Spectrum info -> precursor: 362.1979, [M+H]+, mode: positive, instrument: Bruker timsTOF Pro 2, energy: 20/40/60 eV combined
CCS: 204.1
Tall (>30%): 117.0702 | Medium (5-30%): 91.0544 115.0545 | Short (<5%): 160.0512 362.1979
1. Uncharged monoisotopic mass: 361.1903
2. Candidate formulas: C21H23N5O (+1.0 ppm), C11H29F2N7S2 (+3.4 ppm), C13H30F2N3O4P (-9.9 ppm); 44 CHNOPSFCl formulas within 10 ppm
3. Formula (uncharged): C21H23N5O
4. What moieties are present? amide, tertiary amine, benzene ring, pyridine, piperazine, pyrazole
5. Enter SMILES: Cc1[nH]nc2ncc(C(=O)N3CCN(CC=Cc4ccccc4)CC3)cc12
